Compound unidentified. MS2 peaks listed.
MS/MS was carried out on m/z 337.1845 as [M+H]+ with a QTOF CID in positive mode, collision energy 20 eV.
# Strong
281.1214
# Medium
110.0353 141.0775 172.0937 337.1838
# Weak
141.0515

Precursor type [M+H]+; M(neutral) = 337.1845 - 1.0073 = 336.1772 Da.
10 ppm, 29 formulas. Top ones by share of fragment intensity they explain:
C12H28N6OS2 +1.9 ppm, 90%
C9H24ClF3N8 +2.3 ppm, 89%
C17H22F2N4O +3.1 ppm, 100%
C11H24N6O6 +4.4 ppm, 87%
Alternative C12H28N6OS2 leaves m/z 172.0937 unexplained; C17H22F2N4O annotates it as C9H12F2N+.
Going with C17H22F2N4O here - most fragments fit it, +3.1 ppm off, RDBE 8.
Annotated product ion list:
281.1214 C13H15F2N4O+, loss of butene (C4H8)
172.0937 C9H12F2N+, loss of C8H11N3O
141.0775 C5H9N4O+, loss of C12H14F2
141.0515 C8H7F2+, loss of C9H16N4O
110.0353 C4H4N3O+, loss of C13H19F2N
Bond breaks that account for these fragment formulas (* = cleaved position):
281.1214 *n1cc(NC(=O)N(C)C(C)c2cc(F)ccc2F)cn1
172.0937 *N(C)C(C)c1cc(F)ccc1F
141.0775 *N(C)C(=O)Nc1cnn(*)c1
141.0515 *C(C)c1cc(F)ccc1F
The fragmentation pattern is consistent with N(C)(C(=O)Nc1cnn(C(C)(C)C)c1)C(C)c1cc(F)ccc1F, formula C17H22F2N4O.
